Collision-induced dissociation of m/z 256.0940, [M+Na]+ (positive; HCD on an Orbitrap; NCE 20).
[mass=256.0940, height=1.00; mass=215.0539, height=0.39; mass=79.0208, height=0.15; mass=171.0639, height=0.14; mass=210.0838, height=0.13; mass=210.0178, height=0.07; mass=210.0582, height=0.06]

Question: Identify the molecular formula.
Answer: C13H15NO3
Question: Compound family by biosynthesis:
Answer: Alkaloids > Pseudoalkaloids
Question: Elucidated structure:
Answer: CC(C)C(C(=O)O)N1Cc2ccccc2C1=O
Question: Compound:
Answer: (2R)-3-methyl-2-(1-oxo-2,3-dihydro-1H-isoindol-2-yl)butanoic acid
Question: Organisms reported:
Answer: Hericium erinaceus
